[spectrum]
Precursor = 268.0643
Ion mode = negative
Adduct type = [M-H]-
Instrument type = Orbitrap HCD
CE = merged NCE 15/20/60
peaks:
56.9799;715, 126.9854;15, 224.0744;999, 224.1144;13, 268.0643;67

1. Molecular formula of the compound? C12H15NO4S
2. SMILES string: CCC1COCCN1C(=O)c1ccc(C(=O)O)s1
